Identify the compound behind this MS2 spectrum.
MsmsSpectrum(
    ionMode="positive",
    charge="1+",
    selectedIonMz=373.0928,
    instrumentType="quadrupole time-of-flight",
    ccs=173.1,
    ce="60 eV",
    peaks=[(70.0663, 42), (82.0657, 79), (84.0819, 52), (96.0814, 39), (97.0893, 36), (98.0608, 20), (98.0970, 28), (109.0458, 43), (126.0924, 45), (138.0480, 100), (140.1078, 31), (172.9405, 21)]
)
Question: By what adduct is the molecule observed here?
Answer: [M+H]+
Question: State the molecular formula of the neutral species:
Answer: C16H22BrFN2O2
Question: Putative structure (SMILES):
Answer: CNCC1CCCN(C(=O)C(C)Oc2ccc(F)cc2Br)C1
